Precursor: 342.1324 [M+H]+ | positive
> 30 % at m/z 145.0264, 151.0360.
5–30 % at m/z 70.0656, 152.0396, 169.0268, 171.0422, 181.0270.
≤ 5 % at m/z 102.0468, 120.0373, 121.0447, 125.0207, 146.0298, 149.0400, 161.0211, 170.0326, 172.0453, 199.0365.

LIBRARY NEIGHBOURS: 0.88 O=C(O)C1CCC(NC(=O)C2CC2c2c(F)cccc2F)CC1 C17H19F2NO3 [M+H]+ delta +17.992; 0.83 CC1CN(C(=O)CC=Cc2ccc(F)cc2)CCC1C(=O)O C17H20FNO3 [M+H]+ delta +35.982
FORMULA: C17H18F3NO3
PRECURSOR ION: C17H19F3NO3+
NAME: ethyl (2R)-1-[2-(3,4,5-trifluorophenyl)cyclopropanecarbonyl]pyrrolidine-2-carboxylate
SMILES: CCOC(=O)C1CCCN1C(=O)C1CC1c1cc(F)c(F)c(F)c1
INSTRUMENT: Bruker timsTOF Pro 2
COLLISION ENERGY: 60 eV
